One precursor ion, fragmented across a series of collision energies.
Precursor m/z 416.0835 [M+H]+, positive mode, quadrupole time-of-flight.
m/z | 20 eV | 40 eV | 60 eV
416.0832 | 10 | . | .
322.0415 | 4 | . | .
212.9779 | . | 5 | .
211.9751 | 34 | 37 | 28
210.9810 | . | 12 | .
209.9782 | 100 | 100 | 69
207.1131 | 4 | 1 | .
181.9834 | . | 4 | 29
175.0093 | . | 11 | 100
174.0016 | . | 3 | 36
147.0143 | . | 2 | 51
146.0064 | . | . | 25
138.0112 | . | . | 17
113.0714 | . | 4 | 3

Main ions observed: 209.9782 C9H5ClNOS+, 181.9834 C8H5ClNS+, 174.0016 C9H4NOS+, 147.0143 C8H5NS+, 146.0064 C8H4NS+. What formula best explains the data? C20H18ClN3O3S. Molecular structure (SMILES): O=C(Oc1ccccc1)N1CCN(C(=O)c2c[nH]cc2-c2ccc(Cl)s2)CC1.
